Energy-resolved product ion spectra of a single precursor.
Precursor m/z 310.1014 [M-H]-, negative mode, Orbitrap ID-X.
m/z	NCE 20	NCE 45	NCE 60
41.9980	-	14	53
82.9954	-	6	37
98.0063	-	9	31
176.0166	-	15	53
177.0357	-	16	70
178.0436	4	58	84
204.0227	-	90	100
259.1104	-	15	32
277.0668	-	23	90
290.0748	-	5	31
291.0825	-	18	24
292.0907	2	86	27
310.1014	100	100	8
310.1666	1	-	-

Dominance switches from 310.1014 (C17H16N3OS-) to 204.0227 (C9H6N3OS-) across the collision energy range.
Question: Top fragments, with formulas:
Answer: 292.0907 C17H14N3S-; 277.0668 C16H11N3S-; 204.0227 C9H6N3OS-; 178.0436 C8H8N3S-; 41.9980 CNO-
Question: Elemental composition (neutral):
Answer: C17H17N3OS
Question: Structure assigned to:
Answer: 4-ETHYL-N-[2-METHYL-5-(1H-PYRAZOL-5-YL)THIOPHEN-3-YL]BENZAMIDE
Question: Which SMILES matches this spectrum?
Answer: CCc1ccc(C(=O)Nc2cc(-c3ccn[nH]3)sc2C)cc1
